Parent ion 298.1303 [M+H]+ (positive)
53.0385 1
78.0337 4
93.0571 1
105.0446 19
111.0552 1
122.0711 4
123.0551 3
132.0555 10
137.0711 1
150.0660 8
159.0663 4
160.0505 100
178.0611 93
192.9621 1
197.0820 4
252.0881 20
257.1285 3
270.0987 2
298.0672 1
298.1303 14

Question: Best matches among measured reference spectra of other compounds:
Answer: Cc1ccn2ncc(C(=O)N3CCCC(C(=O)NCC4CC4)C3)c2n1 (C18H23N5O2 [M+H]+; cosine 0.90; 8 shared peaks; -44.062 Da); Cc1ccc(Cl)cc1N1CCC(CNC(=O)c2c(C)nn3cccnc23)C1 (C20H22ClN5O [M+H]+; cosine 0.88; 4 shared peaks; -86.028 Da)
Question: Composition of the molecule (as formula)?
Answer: C15H15N5O2
Question: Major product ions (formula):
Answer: 252.0881 C13H10N5O+, 160.0505 C8H6N3O+, 105.0446 C6H5N2+
Question: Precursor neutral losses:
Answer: C2H6O (ethanol) to 252.0881
Question: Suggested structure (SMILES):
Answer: C(C)Oc1ncccc1NC(=O)c1cnn2ccc(C)nc12
Question: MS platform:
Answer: Orbitrap ID-X
Question: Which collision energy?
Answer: merged NCE 20/30/60
